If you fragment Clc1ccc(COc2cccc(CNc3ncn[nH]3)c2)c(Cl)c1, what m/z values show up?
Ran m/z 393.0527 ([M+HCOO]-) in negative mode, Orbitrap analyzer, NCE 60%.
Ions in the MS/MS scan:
<mz>82.0281 187.0626 44.9977 188.0705 201.0785 95.0359 83.0360</mz>
<intensity>100 27 25 5 4 4 2</intensity>
<ann>"C2H2N4-" "C9H7N4O-" "" "" "C10H9N4O-" "C3H3N4-" "C2H3N4-"</ann>
